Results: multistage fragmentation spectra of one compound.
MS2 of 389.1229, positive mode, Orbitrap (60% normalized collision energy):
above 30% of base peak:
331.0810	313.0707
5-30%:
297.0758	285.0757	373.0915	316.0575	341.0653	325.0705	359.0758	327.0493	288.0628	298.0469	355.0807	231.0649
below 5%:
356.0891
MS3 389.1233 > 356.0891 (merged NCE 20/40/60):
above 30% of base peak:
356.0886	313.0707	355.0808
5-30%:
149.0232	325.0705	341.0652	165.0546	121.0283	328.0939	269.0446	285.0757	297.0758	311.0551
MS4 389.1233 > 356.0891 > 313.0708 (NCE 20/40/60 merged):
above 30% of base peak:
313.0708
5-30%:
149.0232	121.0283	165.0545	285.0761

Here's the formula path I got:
C20H21O8+ -(CH5O)-> C19H16O7+ -(C2H3O)-> C17H13O6+
- Precursor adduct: [M+H]+
- Molecular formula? C20H20O8
- Give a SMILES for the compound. COc1ccc(-c2oc3cc(OC)c(OC)c(O)c3c(=O)c2OC)cc1OC
- Any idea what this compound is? Artemetin
- Most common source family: Asteraceae
